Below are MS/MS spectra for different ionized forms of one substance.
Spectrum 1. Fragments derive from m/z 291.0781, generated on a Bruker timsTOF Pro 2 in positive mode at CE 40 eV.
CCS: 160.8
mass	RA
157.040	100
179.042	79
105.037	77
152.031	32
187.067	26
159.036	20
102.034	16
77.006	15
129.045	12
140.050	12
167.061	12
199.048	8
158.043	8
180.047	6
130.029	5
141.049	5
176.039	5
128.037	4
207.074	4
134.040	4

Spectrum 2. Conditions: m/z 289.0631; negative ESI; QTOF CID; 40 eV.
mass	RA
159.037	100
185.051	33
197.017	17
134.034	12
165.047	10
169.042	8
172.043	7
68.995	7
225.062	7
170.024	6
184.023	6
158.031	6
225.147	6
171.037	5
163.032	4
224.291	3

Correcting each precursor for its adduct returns 290.0708 from 291.0781 as [M+H]+, 290.0704 from 289.0631 as [M-H]-.
Determine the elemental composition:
C12H13F3N2OS
Q: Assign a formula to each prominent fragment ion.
from the [M-H]- precursor, 185.051 C11H6FN2-; 170.024 C8H3F3N-; 68.995 CF3-
SMILES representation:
CS(=O)CCCNc1cc(C#N)ccc1C(F)(F)F
